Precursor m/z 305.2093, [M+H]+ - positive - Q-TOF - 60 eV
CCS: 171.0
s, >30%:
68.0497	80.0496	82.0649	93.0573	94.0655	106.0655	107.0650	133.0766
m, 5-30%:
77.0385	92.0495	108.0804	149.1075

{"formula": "C15H24N6O", "smiles": "COC1CN(CCn2nc(C)cc2C)CC1c1cn(C)nn1"}
